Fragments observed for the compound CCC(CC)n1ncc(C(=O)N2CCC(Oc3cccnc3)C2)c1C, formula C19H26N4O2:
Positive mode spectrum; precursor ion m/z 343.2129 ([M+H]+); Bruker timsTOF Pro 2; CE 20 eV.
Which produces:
large (over 30%) | 248.1762 343.2134
medium (5 to 30%) | 96.0449 109.0401 178.0981 179.1183 191.0820 273.1350
Ion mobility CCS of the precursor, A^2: 189.4
